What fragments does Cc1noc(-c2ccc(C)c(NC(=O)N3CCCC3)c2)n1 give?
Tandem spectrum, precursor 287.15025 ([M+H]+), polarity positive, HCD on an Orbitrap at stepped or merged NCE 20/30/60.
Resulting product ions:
strong (>30%): 55.05406 72.08062 98.05992 160.03912 216.07702 287.15046
medium (5-30%): 104.04913 150.05466
